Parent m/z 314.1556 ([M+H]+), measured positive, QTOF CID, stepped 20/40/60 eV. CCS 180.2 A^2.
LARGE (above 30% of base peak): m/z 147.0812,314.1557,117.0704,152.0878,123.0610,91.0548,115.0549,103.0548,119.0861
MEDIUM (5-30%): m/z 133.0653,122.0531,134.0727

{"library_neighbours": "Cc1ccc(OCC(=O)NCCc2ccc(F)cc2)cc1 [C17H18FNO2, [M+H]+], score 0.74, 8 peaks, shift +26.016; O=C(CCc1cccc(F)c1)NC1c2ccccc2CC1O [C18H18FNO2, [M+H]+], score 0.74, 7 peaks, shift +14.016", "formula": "C19H20FNO2", "fragments": "152.0878 C9H11FN+, 123.0610 C8H8F+, 117.0704 C9H9+", "smiles": "O=C(COc1ccc2c(c1)CCC2)NCCc1cccc(F)c1"}
